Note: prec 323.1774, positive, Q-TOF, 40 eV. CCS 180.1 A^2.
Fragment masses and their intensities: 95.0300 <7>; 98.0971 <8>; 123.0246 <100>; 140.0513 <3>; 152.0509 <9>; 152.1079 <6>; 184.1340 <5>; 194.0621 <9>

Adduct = [M+H]+
Neutral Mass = 322.1693
Fragments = 194.0621 C10H9FNO2+, 152.0509 C8H7FNO+, 123.0246 C7H4FO+, 98.0971 C6H12N+, 95.0300 C6H4F+
Formula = C17H23FN2O3
Rdbe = 7
Groups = amide, methoxy, benzene ring, piperidine, aryl fluoride
Smiles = COC1(C)CCN(C(=O)CCNC(=O)c2ccc(F)cc2)CC1
